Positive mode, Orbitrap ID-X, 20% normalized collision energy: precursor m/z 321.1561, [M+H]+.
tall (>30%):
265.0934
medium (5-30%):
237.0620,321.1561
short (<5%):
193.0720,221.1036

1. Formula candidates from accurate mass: C15H26ClFN2S (-0.3 ppm), C15H20N4O4 (+1.2 ppm), C16H16N8 (-3.0 ppm), C12H24ClF3N2O2 (+3.1 ppm), C14H25ClN2O4 (-4.6 ppm); 16 CHNOPSFCl formulas within 5 ppm
2. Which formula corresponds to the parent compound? C15H20N4O4
3. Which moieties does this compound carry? carbamate, pyridine
4. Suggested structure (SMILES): CCOc1ccc(-c2noc(CNC(=O)OC(C)(C)C)n2)cn1
